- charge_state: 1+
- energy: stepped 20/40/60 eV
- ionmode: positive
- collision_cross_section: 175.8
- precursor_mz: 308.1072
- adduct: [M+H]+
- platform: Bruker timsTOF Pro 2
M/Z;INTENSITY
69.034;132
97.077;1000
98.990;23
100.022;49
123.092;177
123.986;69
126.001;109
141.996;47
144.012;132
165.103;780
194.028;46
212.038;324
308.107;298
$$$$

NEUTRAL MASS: 307.0991
PRECURSOR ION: C14H18N3O3S+
FORMULA: C14H17N3O3S
GROUPS: carboxylic acid, amide, thiophene, pyrazole
SMILES: Cc1cc(C)n(C(C)CC(=O)Nc2cc(C(=O)O)cs2)n1
NAME: 5-[3-(3,5-dimethyl-1H-pyrazol-1-yl)butanamido]thiophene-3-carboxylic acid
